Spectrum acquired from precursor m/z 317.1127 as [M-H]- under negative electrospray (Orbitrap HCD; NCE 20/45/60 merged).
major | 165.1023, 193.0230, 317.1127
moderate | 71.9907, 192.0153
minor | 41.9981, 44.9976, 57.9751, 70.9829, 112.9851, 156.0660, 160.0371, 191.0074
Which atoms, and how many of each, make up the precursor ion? C17H18FN2OS-. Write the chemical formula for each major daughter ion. 193.0230 C9H6FN2S-, 192.0153 C9H5FN2S-. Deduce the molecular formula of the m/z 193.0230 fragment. C9H6FN2S-. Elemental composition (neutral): C17H19FN2OS. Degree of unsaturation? 9. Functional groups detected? amide; benzene ring; thiazole; aryl fluoride. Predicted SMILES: O=C(CCC1CCCC1)Nc1nc(-c2ccc(F)cc2)cs1. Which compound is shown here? 3-cyclopentyl-N-[4-(4-fluorophenyl)-1,3-thiazol-2-yl]propanamide.
